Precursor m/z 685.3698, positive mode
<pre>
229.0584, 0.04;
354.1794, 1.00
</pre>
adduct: [2M+Na]+
formula: C18H25N3O3
smiles: C1CC(N2CC(C(=O)Nc3cnccc3OC)CC2=O)CCC1C
name: N-(4-methoxypyridin-3-yl)-1-(4-methylcyclohexyl)-5-oxopyrrolidine-3-carboxamide
instrument: Bruker timsTOF Pro 2
collision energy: stepped 20/40/60 eV
ccs: 266.4
